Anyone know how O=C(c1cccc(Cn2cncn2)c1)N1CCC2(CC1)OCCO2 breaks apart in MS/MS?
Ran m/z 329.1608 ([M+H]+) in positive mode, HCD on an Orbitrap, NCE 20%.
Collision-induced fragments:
strong (>30%): 83.0487 127.0750 203.0925 329.1608
medium (5-30%): 99.0436 186.0660 215.0922 260.1278 267.1245
